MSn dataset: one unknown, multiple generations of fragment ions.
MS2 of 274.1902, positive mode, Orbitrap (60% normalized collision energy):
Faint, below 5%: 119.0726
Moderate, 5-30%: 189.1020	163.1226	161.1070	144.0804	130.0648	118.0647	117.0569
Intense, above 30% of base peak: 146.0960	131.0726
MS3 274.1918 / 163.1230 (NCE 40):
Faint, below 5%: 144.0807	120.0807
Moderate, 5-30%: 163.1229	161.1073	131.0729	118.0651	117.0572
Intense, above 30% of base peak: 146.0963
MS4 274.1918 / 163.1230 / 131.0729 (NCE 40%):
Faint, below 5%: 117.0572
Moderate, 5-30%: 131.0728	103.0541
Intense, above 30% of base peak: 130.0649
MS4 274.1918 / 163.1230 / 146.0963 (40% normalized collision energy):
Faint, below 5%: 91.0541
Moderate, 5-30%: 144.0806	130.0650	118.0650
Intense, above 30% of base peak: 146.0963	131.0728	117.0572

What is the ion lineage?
C16H24N3O+, minus C6H9NO gives C10H15N2+, minus CH6N gives C9H9N+
C16H24N3O+, minus C6H9NO gives C10H15N2+, minus H3N gives C10H12N+
ADDUCT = [M+H]+
FORMULA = C16H23N3O
SMILES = O=C(NC1CCCC1)N1CCC(c2ccccn2)CC1
